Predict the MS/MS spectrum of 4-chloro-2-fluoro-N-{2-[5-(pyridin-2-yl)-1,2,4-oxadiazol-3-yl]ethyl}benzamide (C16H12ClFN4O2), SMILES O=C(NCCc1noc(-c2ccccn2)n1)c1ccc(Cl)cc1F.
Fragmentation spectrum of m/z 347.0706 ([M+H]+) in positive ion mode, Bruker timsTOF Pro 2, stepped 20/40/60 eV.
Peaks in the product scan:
strong (>30%): 156.9855 [C7H3ClFO+]
medium (5-30%): 347.0711 [C16H13ClFN4O2+] 173.0824 [C9H9N4+] 128.9905 [C6H3ClF+] 78.0340 [C5H4N+]
weak (<5%): 224.0387 [C10H8ClFN3+] 174.0663 [C9H8N3O+] 108.9841 [C6H2Cl+] 106.0288
